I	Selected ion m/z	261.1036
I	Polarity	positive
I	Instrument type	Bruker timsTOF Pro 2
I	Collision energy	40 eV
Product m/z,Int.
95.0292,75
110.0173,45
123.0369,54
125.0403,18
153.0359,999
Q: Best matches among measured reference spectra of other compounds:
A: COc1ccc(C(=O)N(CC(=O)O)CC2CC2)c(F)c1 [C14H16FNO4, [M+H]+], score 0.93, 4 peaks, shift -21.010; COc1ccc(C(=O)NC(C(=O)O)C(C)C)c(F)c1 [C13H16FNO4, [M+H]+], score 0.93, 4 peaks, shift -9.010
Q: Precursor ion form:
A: [M+H]+
Q: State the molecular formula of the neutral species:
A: C14H13FN2O2
Q: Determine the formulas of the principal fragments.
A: 153.0359 C8H6FO2+, 110.0173 C6H3FO+, 95.0292 C6H4F+
Q: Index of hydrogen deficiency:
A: 9
Q: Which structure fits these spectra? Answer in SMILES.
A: COc1ccc(C(=O)NCc2ccccn2)c(F)c1
